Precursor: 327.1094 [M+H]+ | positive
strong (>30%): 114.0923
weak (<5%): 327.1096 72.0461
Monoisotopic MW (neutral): 326.1013. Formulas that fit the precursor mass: C14H16F2N4OS (+2.6 ppm), C14H19N2O5P (-3.2 ppm), C14H19FN4S2 (-4.3 ppm), C12H22O8S (-4.3 ppm), C13H24ClO5P (-8.8 ppm); 63 CHNOPSFCl formulas within 10 ppm. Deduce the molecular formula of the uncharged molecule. C14H16F2N4OS. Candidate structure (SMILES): CN(C)C(=O)CCCSc1n[nH]c(-c2cc(F)cc(F)c2)n1. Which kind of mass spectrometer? Bruker timsTOF Pro 2. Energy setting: 20 eV. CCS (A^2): 171.3.
